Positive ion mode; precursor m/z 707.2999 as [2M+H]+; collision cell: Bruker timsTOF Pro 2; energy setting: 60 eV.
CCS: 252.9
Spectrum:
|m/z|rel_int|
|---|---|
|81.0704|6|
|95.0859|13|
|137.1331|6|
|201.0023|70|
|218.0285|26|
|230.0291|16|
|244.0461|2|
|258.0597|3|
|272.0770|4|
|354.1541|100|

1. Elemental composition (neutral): C18H24FNO3S
2. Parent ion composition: C36H49F2N2O6S2+
3. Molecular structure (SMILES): C1CC(C2CCCCC2)N(C(=O)c2cc(S(C)(=O)=O)ccc2F)C1
